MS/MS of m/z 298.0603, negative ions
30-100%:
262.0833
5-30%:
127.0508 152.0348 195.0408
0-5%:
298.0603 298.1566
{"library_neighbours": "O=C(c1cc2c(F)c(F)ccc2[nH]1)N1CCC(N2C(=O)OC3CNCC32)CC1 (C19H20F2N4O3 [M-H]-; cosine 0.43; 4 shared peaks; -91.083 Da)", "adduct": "[M+Cl]-", "candidate_formulas": "C12H13N3O4 (+1.1 ppm), C10H15F2N3OS (+1.9 ppm), C9H17ClF3NO2 (+3.4 ppm); 10 CHNOPSFCl formulas within 5 ppm", "formula": "C12H13N3O4", "fragments": "262.0833 C12H12N3O4-, 127.0508 C5H7N2O2-", "neutral_losses": "ClH (hydrogen chloride) to 262.0833", "smiles": "O=C1CCC(NC(=O)c2conc2C2CC2)C(=O)N1", "instrument": "Orbitrap ID-X", "collision_energy": "15% (normalized)"}
